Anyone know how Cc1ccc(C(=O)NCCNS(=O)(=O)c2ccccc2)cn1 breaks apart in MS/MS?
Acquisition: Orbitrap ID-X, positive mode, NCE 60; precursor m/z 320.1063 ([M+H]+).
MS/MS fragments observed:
+++ (30-100%): 120.0439	93.0569	92.0490. ++ (5-30%): 149.0704	110.0596	65.0382. + (0-5%): 163.0861	125.0468.
